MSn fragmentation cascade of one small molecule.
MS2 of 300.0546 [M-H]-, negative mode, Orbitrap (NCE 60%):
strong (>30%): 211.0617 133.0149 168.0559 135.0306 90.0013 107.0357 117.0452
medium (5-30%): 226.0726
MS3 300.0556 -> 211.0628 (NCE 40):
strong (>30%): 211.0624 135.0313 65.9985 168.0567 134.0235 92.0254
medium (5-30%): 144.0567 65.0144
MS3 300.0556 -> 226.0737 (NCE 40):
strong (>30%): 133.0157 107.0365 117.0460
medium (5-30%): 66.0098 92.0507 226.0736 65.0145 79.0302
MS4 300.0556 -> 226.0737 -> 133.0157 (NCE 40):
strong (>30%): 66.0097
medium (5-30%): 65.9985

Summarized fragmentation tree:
C13H10N5O2S- -(C2H3NOS)-> C11H7N4O-
formula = C13H11N5O2S
smiles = NC(=O)CSc1nc2[nH]ncc2c(=O)n1-c1ccccc1
